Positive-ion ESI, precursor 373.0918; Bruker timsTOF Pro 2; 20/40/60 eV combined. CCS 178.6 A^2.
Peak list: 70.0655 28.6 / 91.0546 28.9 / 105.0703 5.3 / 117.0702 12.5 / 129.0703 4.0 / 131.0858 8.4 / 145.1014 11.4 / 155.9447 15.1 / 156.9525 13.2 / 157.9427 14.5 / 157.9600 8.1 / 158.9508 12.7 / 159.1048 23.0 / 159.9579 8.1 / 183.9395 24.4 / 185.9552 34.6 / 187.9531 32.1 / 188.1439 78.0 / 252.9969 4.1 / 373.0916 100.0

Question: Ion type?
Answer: [M+H]+
Question: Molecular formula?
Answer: C19H21BrN2O
Question: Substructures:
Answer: amide; benzene ring; pyridine; pyrrolidine; aryl bromide
Question: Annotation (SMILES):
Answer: CCC(c1ccccc1)C1CCCN1C(=O)c1cncc(Br)c1
